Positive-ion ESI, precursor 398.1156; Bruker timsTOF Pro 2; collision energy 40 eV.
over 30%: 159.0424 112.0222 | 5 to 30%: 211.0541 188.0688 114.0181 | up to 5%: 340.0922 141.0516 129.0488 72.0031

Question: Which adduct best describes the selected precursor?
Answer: [M+H]+
Question: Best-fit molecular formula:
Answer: C18H18F3N3O2S
Question: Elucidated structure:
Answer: Cc1csc(CNC(=O)C2CC(=O)N(Cc3cccc(C(F)(F)F)c3)C2)n1
